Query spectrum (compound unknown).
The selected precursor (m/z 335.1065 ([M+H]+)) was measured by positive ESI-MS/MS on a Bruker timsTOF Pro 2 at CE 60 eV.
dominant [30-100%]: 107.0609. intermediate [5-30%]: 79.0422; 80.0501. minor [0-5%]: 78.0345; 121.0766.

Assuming [M+H]+, what neutral mass results? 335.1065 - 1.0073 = 334.0992 Da.
Accurate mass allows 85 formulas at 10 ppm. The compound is C16H18N2O4S (+1.5 ppm, 9 rings plus double bonds).
Assign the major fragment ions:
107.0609 C6H7N2+, loss of C10H12O4S
80.0501 C5H6N+, loss of C11H13NO4S
79.0422 C5H5N+, loss of C11H14NO4S
Putative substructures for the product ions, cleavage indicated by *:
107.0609 *CN(*)c1cccnc1
80.0501 *c1cccnc1
79.0422 *c1cccnc1
Result: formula C16H18N2O4S, SMILES CCN(c1cccnc1)S(=O)(=O)c1ccc2c(c1)OCCCO2
